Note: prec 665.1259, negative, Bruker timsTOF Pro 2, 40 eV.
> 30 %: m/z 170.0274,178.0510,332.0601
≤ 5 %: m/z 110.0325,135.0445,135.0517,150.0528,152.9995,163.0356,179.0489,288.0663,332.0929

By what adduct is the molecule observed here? [2M-H]-
Which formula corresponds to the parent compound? C16H15NO5S
Main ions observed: 332.0601 C16H14NO5S-; 178.0510 C9H8NO3-; 170.0274 C7H8NO2S-
Unsaturation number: 10
Enter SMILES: O=C(O)CC(NC(=O)C1COc2ccccc2O1)c1cccs1
